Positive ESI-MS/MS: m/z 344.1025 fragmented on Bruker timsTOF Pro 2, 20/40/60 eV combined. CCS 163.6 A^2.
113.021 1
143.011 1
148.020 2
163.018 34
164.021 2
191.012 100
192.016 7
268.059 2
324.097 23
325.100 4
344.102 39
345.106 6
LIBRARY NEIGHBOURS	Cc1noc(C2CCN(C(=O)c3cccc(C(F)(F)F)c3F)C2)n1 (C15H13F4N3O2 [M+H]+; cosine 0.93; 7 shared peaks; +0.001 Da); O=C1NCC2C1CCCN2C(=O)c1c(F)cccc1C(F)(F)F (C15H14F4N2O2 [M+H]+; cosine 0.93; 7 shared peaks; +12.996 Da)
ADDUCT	[M+H]+
CANDIDATE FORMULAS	C15H13F4N3O2 (+2.4 ppm), C9H18FN5O6S (-2.8 ppm), C16H9N9O (+6.5 ppm); 84 CHNOPSFCl formulas within 10 ppm
FORMULA	C15H13F4N3O2
PRECURSOR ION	C15H14F4N3O2+
GROUPS	amide, benzene ring, pyrrolidine, trifluoromethyl, aryl fluoride
SMILES	Cc1noc(C2CCN(C(=O)c3c(F)cccc3C(F)(F)F)C2)n1
